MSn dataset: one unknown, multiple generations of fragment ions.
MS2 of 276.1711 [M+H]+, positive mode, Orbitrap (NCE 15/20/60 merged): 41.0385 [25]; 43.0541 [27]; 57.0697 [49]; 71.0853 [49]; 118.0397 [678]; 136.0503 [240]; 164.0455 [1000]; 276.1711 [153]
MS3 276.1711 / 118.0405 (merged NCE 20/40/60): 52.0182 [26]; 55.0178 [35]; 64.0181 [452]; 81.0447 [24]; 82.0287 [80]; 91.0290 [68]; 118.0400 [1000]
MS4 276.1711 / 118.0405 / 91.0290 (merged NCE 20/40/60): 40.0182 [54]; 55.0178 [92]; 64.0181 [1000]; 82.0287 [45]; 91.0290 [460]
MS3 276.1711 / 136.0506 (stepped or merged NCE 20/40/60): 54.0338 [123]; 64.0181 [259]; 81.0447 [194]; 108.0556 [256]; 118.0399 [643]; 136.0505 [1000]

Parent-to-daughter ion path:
C15H22N3O2+, minus C9H18O2 gives C6H4N3+, minus CHN gives C5H3N2+
C15H22N3O2+, minus C9H16O gives C6H6N3O+
Q: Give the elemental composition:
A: C15H21N3O2
Q: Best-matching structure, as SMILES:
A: C(CCC)C(CC)COC(=O)c1ncnc2[nH]ccc12
